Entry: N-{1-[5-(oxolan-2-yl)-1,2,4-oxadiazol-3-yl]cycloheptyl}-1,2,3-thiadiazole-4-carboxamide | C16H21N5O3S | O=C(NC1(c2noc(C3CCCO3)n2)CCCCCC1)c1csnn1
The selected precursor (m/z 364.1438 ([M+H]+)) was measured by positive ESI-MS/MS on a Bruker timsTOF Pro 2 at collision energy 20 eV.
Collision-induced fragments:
#peak_mz, Relative (%)
71.050, 11
95.086, 7
137.108, 74
196.082, 7
211.090, 5
224.085, 76
235.144, 100
364.145, 7
Ion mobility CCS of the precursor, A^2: 185.3
